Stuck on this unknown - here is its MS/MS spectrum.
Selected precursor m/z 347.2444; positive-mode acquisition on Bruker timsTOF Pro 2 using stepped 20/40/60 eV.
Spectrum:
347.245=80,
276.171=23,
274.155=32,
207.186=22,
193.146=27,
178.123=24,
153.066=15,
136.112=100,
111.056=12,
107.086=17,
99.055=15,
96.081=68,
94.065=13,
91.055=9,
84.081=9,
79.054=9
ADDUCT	[M+H]+
FORMULA	C19H30N4O2
SMILES	Cc1cc(NC(=O)CCN2CCC3(CC2)CC3CN(C)C2CC2)no1
NAME	3-(1-{[cyclopropyl(methyl)amino]methyl}-6-azaspiro[2.5]octan-6-yl)-N-(5-methyl-1,2-oxazol-3-yl)propanamide
